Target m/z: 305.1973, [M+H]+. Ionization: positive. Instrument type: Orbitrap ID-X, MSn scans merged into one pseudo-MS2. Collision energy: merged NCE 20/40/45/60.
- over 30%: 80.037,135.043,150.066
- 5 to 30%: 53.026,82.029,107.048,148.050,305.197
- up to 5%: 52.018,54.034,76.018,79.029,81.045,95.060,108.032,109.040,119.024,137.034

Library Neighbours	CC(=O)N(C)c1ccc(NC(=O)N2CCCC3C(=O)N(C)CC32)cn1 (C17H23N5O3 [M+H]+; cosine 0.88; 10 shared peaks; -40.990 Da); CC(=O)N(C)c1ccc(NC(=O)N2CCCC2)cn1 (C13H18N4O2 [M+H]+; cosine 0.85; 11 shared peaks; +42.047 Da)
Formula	C16H24N4O2
Precursor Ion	C16H25N4O2+
Fragments	150.066 C7H8N3O+, 148.050 C7H6N3O+, 135.043 C6H5N3O+, 108.032 C5H4N2O+, 107.048 C5H5N3+, 82.029 C4H4NO+, 80.037 C4H4N2+, 53.026 C3H3N+
Groups	amide; pyridine
Smiles	CNc1ccc(NC(=O)C(=O)NC2CCCC(C)C2C)cn1
